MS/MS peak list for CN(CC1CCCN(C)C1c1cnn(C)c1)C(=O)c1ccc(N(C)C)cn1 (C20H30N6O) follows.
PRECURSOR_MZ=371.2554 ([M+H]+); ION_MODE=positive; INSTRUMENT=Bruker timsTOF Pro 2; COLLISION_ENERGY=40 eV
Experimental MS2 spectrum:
strong, > 30 %:
135.093 [C8H11N2+], 149.072 [C8H9N2O+]
medium, 5–30 %:
95.061 [C5H7N2+], 110.097 [C7H12N+], 121.077 [C7H9N2+], 161.108 [C10H13N2+], 192.114 [C10H14N3O+], 192.150 [C11H18N3+]
weak, ≤ 5 %:
108.082 [C7H10N+], 312.217, 353.244 [C20H29N6+]
